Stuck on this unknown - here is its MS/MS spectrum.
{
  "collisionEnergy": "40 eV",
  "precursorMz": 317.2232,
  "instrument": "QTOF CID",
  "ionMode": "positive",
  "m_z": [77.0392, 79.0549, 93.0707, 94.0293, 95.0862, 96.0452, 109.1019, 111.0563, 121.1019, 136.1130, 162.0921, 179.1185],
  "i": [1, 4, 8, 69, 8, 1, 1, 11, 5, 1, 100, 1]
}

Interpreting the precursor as [M+H]+ gives M = 317.2232 - 1.0073, i.e. 316.2159 Da.
12 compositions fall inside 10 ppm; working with C19H28N2O2 (+2.7 ppm; RDBE 7).
Formulas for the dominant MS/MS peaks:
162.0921 C10H12NO+, loss of C9H17NO
111.0563 C5H7N2O+, loss of C14H22O
95.0862 C7H11+, loss of C12H18N2O2
94.0293 C5H4NO+, loss of C14H25NO
93.0707 C7H9+, loss of C12H20N2O2
Substructures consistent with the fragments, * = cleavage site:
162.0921 *C(=O)c1cccn1C1CCCC1
111.0563 *NC(=O)c1cccn1*
94.0293 *C(=O)c1cccn1*
Note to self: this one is C1CCCC12CC(NC(=O)c1cccn1C1CCCC1)CCO2, C19H28N2O2.
